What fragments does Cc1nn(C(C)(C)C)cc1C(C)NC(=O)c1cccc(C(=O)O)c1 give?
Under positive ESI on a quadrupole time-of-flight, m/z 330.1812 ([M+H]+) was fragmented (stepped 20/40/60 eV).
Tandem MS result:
m/z:83.0617; rel:0.053; assignment:C4H7N2+
m/z:109.0770; rel:1.000; assignment:C6H9N2+
m/z:121.0294; rel:0.023; assignment:C7H5O2+
m/z:148.0402; rel:0.041; assignment:C8H6NO2+
m/z:149.0251; rel:0.084; assignment:C8H5O3+
m/z:256.1091; rel:0.047; assignment:C14H14N3O2+
m/z:274.1192; rel:0.725; assignment:C14H16N3O3+
m/z:330.1821; rel:0.025; assignment:C18H24N3O3+
CCS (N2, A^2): 187.8
